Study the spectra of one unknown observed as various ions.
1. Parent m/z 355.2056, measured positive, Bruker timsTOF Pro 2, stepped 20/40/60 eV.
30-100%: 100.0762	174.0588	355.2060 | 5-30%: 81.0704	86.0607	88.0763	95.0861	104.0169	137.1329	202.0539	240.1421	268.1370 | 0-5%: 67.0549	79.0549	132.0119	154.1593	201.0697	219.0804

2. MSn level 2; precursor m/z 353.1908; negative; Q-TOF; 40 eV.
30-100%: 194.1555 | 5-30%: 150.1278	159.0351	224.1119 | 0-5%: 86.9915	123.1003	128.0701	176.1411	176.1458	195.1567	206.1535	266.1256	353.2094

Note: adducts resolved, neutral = 354.1983 from 355.2056 as [M+H]+; 354.1981 from 353.1908 as [M-H]-.
FORMULA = C18H30N2O3S
FRAGMENTS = from the [M+H]+ precursor, 240.1421 C13H22NOS+, 202.0539 C8H12NO3S+, 174.0588 C7H12NO2S+, 100.0762 C5H10NO+, 81.0704 C6H9+
SMILES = O=C(CSCC(=O)N1CCOCC1)NC1CCC2CCCCC2C1
